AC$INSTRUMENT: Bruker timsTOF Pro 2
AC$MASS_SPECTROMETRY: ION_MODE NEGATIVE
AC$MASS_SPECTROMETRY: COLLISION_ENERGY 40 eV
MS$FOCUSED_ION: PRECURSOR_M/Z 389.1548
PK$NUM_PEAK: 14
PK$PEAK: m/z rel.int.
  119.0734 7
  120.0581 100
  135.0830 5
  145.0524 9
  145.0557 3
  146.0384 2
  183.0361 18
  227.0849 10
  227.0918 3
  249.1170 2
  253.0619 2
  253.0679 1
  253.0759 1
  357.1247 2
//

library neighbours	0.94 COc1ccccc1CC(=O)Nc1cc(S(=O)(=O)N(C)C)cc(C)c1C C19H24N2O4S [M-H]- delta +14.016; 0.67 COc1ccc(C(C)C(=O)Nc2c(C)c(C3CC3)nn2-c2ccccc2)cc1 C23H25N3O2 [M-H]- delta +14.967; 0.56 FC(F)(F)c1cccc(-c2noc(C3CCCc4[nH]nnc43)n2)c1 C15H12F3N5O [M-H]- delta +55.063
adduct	[M-H]-
formula	C20H26N2O4S
smiles	COc1ccc(C)cc1CC(=O)Nc1cc(S(=O)(=O)N(C)C)cc(C)c1C
